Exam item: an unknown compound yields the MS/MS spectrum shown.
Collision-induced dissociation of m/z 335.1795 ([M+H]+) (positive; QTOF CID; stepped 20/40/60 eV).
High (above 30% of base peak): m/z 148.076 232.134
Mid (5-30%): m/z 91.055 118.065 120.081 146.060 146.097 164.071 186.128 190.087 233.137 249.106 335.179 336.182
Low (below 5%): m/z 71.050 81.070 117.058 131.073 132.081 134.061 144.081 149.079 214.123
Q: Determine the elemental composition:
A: C18H26N2O2S
Q: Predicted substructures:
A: amide, aniline nitrogen, thioether, benzene ring
Q: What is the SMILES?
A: Cc1ccc(C(=O)N2CCSCC2)cc1NCCC1CCCO1
Q: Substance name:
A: 2-methyl-N-[2-(oxolan-2-yl)ethyl]-5-(thiomorpholine-4-carbonyl)aniline
